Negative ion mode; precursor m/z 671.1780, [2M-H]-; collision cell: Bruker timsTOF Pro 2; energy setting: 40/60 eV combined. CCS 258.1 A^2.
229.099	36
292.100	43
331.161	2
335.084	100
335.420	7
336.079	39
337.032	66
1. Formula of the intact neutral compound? C16H14F2N2O4
